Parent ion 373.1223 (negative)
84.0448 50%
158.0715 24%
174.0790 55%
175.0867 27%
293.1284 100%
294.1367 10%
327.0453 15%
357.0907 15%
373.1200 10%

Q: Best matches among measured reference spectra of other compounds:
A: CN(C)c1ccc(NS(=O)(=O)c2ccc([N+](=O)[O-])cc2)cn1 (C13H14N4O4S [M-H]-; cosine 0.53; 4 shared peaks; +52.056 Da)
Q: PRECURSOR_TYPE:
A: [M-H]-
Q: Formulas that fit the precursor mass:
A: C14H23ClN6O2S (+1.1 ppm), C19H22N2O4S (-1.2 ppm), C11H21ClF6N4O (-3.3 ppm), C14H17F3N6O3 (-4.9 ppm); 59 CHNOPSFCl formulas within 5 ppm
Q: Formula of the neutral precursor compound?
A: C19H22N2O4S
Q: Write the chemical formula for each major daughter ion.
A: 357.0907 C18H17N2O4S-, 175.0867 C10H11N2O-, 174.0790 C10H10N2O-, 84.0448 C4H6NO-
Q: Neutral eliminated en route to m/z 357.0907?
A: CH4
Q: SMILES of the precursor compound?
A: COc1cc(C)c(C)cc1S(=O)(=O)Nc1ccc(N2CCCC2=O)cc1
Q: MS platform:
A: Orbitrap ID-X
Q: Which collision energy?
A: 60% (normalized)
